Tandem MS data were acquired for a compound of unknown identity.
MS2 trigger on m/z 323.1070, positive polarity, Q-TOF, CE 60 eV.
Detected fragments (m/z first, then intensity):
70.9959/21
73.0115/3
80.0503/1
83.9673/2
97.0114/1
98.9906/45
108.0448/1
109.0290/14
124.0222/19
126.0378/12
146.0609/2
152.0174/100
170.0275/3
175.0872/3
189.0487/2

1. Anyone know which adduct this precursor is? [M+H]+
2. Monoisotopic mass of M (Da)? 322.0987
3. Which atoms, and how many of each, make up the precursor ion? C15H19N2O4S+
4. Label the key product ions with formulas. 152.0174 C7H6NOS+; 124.0222 C6H6NS+; 109.0290 C6H5O2+
5. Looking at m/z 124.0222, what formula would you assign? C6H6NS+
6. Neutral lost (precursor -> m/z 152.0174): C8H13NO3
7. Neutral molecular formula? C15H18N2O4S
8. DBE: 8
9. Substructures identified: ester, amide, furan, thiazole
10. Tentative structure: CCOC(=O)c1nc(CCNC(=O)c2ccc(C)o2)sc1C
